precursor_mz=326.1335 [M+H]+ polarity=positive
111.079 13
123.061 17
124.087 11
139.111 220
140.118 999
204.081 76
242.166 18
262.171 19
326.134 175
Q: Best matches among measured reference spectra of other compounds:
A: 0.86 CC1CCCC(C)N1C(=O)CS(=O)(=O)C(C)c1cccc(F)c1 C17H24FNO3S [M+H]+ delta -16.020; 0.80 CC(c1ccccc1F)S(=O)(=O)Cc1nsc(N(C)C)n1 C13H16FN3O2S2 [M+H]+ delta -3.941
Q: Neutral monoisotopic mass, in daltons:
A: 325.1260
Q: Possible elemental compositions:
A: C15H20FN3O2S (+0.6 ppm), C17H24ClNOS (-1.5 ppm), C12H18F3N3O4 (+3.9 ppm), C20H20ClNO (+8.9 ppm), C11H21F5NO2P (+9.9 ppm); 46 CHNOPSFCl formulas within 10 ppm
Q: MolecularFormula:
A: C15H20FN3O2S
Q: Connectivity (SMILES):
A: CC(C)c1nnc(CS(=O)(=O)C(C)c2ccc(F)cc2)n1C
Q: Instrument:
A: Bruker timsTOF Pro 2
Q: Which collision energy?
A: 20 eV
Q: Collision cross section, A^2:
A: 174.4
